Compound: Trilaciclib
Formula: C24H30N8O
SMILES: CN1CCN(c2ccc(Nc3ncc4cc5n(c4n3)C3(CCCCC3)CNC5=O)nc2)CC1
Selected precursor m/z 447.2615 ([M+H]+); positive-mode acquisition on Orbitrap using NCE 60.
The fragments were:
354.1714 7
336.1568 17
323.1490 20
308.1653 31
308.1618 100
281.1508 15
251.1041 8
97.0757 20
70.0648 28
58.0649 17
